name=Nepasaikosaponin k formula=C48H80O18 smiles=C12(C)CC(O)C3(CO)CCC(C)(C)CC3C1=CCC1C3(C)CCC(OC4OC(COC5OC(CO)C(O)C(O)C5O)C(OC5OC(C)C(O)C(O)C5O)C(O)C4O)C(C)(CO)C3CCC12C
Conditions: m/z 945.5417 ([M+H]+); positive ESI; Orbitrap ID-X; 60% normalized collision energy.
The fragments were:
peak_mz	Rel. Int. %	annotation
71.049	36	C4H7O+
81.070	28	C6H9+
85.028	100	C4H5O2+
95.085	52
105.070	40
107.085	34
109.101	27	C8H13+
119.085	36	C9H11+
133.101	24	C10H13+
145.101	26	C11H13+
159.117	25
161.133	22
